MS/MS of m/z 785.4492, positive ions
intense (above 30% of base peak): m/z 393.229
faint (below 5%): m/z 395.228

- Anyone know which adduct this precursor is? [2M+H]+
- So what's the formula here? C23H28N4O2
- Key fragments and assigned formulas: 393.229 C23H29N4O2+
- Instrument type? Bruker timsTOF Pro 2
- CE: 40 eV
- CCS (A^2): 288.9
